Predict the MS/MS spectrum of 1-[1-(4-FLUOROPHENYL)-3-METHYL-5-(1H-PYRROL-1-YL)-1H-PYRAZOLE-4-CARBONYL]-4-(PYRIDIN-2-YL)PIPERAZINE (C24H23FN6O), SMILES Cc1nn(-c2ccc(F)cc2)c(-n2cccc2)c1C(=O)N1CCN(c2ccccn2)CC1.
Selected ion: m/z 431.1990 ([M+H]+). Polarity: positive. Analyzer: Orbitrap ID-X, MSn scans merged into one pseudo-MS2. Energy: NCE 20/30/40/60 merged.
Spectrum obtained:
strong (>30%): 268.0880
medium (5-30%): 172.0557 199.0665 225.0697 431.1993
weak (<5%): 107.0602 187.0665 202.0774
